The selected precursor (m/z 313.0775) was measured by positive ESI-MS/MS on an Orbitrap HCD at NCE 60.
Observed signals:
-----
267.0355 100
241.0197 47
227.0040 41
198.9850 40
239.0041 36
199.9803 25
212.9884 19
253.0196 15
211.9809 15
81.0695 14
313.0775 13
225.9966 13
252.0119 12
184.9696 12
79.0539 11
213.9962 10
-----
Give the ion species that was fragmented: [M+H]+. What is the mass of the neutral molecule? 312.0699. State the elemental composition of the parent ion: C14H18ClN2O2S+. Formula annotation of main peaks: 267.0355 C12H12ClN2OS+; 241.0197 C10H10ClN2OS+; 239.0041 C10H8ClN2OS+; 227.0040 C9H8ClN2OS+; 212.9884 C8H6ClN2OS+. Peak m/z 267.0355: C12H12ClN2OS+. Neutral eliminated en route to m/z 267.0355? C2H6O. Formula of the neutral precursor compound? C14H17ClN2O2S. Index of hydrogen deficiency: 7. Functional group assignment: alcohol, methoxy, aniline nitrogen, benzene ring, piperidine, thiazole, aryl chloride. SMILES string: COc1ccc(Cl)c2sc(N3CCCC(CO)C3)nc12.
